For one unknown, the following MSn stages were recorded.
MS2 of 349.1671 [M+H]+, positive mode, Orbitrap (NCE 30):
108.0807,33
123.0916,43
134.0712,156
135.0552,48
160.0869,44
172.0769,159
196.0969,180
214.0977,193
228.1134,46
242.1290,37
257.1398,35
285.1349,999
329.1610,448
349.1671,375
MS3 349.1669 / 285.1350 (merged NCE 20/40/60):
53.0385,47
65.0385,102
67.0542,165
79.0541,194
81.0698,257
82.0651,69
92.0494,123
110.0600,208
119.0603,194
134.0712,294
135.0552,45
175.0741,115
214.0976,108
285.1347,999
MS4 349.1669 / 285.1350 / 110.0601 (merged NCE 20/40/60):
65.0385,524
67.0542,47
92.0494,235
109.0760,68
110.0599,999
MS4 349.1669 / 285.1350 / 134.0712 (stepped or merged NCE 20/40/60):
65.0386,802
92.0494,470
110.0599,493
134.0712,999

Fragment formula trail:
C17H22FN4O3+, minus C2H5FO gives C15H17N4O2+, minus C9H9N3O gives C6H8NO+
C17H22FN4O3+, minus C2H5FO gives C15H17N4O2+, minus C8H9NO2 gives C7H8N3+
Q: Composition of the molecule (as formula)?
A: C17H21FN4O3
Q: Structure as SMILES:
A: Cc1cccc(-c2noc(CC3CCN(C(=O)OCCF)CC3)n2)n1
